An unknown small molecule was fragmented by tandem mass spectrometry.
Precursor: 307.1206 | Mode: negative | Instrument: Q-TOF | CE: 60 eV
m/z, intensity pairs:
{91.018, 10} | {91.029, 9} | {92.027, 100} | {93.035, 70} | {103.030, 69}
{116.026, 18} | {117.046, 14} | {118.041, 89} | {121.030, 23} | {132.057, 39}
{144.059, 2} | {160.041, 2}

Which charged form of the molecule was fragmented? [M-H]-. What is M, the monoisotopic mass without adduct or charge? 308.1273. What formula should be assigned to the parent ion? C17H15N4O2-. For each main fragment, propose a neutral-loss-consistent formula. 132.057 C7H6N3-, 121.030 C7H5O2-, 118.041 C6H4N3-, 103.030 C6H3N2-, 93.035 C6H5O-. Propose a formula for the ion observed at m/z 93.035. C6H5O-. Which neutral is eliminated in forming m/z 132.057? C10H9NO2. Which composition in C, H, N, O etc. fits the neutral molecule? C17H16N4O2. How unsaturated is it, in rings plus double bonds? 12. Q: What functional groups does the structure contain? amide; phenol; aniline nitrogen; nitrile; benzene ring; pyridine; piperazine. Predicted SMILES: c1cc(O)ccc1C(=O)N1CCN(c2ccc(C#N)nc2)CC1. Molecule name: 5-[4-(4-hydroxybenzoyl)piperazin-1-yl]pyridine-2-carbonitrile.
